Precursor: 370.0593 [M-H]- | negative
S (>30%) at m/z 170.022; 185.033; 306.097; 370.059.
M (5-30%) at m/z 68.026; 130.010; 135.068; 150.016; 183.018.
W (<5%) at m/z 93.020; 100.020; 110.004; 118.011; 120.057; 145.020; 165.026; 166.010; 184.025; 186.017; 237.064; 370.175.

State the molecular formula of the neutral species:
C14H12F3N5O2S
Precursor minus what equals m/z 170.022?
C6H8N4O2S
What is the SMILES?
N#Cc1ccc(S(=O)(=O)NC2CCCn3ncnc32)c(C(F)(F)F)c1
MS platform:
Bruker timsTOF Pro 2
Collision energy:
stepped 20/40/60 eV
CCS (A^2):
173.0
